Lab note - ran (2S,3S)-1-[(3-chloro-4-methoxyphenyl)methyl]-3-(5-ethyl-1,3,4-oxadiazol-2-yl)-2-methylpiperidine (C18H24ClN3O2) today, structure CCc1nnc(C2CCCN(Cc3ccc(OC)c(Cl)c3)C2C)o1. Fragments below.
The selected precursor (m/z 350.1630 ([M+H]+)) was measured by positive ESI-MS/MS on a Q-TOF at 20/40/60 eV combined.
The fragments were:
[77.0389,14] <C6H5+> / [105.0341,11] <C7H5O+> / [155.0265,100] <C8H8ClO+> / [350.1630,21] <C18H25ClN3O2+>
Collision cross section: 186.7
